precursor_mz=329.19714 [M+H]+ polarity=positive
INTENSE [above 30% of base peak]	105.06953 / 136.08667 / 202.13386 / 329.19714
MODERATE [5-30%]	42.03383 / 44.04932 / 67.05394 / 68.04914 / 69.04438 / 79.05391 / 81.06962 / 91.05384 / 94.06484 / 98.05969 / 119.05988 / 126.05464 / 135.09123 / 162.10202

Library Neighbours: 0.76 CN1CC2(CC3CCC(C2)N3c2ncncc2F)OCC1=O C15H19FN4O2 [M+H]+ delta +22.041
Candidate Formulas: C18H24N4O2 (-0.2 ppm), C9H26FN8O2P (-0.5 ppm), C10H26ClFN8O (-1.1 ppm), C15H28ClF3N2 (+1.7 ppm), C13H27F3N4S (-3.0 ppm); 16 CHNOPSFCl formulas within 5 ppm
Formula: C18H24N4O2
Rdbe: 9
Groups: lactam; piperidine; morpholine; pyrrolidine; pyrimidine
Smiles: CN1CC2(CC3CCC(C2)N3c2ccnc(C3CC3)n2)OCC1=O
Instrument: Orbitrap ID-X
Collision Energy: NCE 75%
